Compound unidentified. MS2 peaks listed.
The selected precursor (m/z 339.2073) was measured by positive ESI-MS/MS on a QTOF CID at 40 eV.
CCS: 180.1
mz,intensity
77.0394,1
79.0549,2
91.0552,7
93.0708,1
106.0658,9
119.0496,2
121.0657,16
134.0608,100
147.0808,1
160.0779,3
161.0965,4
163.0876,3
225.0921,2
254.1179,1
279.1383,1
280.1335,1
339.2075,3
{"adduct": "[M+H]+", "precursor_ion": "C21H27N2O2+", "formula": "C21H26N2O2", "rdbe": "10", "groups": "amide; methoxy; tertiary amine; benzene ring; piperidine", "name": "3-{[(2R,4S)-2-(2-methoxyphenyl)-4-methylpiperidin-1-yl]methyl}benzamide", "smiles": "COc1ccccc1C1CC(C)CCN1Cc1cccc(C(N)=O)c1"}
